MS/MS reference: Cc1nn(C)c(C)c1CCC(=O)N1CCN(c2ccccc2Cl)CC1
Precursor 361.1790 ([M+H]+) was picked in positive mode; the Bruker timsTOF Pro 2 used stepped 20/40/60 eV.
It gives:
ProductMz intensity
111.0919 0.02
119.0733 0.03
123.0922 1.00
154.0423 0.08
165.1028 0.08
197.0844 0.13
361.1801 0.51
Ion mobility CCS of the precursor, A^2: 191.4
